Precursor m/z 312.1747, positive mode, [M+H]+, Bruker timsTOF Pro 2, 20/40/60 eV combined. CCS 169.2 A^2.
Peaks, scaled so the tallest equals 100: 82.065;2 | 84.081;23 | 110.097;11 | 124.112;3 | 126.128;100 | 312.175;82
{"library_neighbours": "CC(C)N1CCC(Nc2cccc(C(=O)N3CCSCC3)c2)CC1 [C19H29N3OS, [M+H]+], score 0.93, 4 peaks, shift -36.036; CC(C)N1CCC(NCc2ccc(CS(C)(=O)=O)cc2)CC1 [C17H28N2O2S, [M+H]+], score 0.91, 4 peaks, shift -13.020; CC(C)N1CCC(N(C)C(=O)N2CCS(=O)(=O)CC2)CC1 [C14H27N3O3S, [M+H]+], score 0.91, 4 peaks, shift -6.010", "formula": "C15H25N3O2S", "fragments": "126.128 C8H16N+, 110.097 C7H12N+, 84.081 C5H10N+", "diagnostic_ions": "84.081 = tetrahydropyridinium (piperidine type)", "groups": "tertiary amine; sulfonamide; pyridine; piperidine", "smiles": "C1CC(N(C)S(=O)(=O)c2cnccc2C)CCN1C(C)C"}
